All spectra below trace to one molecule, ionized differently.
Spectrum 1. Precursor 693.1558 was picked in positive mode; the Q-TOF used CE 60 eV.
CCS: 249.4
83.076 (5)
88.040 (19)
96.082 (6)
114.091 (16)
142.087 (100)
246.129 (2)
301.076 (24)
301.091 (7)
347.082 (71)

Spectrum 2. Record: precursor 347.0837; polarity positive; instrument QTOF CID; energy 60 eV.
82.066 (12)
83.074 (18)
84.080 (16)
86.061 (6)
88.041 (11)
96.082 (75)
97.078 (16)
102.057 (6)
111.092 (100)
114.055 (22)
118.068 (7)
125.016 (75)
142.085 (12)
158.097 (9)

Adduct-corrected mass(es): 346.0743 from 693.1558 as [2M+H]+; 346.0764 from 347.0837 as [M+H]+.
1. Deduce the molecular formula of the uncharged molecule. C14H19ClN2O4S
2. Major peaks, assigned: from the [2M+H]+ precursor, 142.087 C7H12NO2+; 114.091 C6H12NO+; 96.082 C6H10N+; 88.040 C3H6NO2+
3. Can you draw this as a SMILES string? Cc1cccc(Cl)c1S(=O)(=O)NC1CCN(CC(=O)O)CC1
4. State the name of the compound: 2-[4-(2-chloro-6-methylbenzenesulfonamido)piperidin-1-yl]acetic acid
